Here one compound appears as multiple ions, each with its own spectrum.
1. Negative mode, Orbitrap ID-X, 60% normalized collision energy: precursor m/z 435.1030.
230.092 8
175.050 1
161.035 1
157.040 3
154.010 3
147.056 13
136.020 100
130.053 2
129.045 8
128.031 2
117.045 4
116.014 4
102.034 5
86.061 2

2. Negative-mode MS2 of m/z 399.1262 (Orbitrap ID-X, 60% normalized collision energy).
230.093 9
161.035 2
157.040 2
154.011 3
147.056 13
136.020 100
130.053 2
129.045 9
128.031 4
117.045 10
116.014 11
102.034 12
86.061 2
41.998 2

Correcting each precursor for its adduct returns 400.1336 from 435.1030 as [M+Cl]-, 400.1335 from 399.1262 as [M-H]-.
formula: C20H18F2N4O3
fragments: from the [M+Cl]- precursor, 230.092 C12H12N3O2-, 147.056 C8H7N2O-, 129.045 C8H5N2-, 116.014 C7H2NO-, 102.034 C7H4N-
smiles: O=C(Cn1nc(C(=O)N2CCOCC2)c2ccccc21)Nc1ccc(F)cc1F
name: N-(2,4-DIFLUOROPHENYL)-2-[3-(MORPHOLINE-4-CARBONYL)-1H-INDAZOL-1-YL]ACETAMIDE
